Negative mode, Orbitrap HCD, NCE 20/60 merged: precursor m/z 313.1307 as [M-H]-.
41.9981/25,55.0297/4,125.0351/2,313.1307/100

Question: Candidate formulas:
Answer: C16H18N4O3 (+0.3 ppm), C8H20ClFN8O2 (-0.6 ppm), C12H22F3N2O2P (+2.8 ppm), C11H18F4N4O2 (+4.4 ppm), C11H27ClN4S2 (+4.5 ppm); 21 CHNOPSFCl formulas within 5 ppm
Question: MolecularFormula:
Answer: C16H18N4O3
Question: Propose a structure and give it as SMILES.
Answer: Cn1c(=O)[nH]cc(C(=O)N2CC(N)C(c3ccccc3)C2)c1=O
